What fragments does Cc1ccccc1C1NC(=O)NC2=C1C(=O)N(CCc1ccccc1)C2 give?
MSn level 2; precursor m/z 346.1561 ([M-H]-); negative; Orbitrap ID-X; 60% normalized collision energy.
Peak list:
-----
41.9980|1000 CNO-
150.0300|81 C6H4N3O2-
254.0924|79 C14H12N3O2-
148.0145|34 C6H2N3O2-
-----
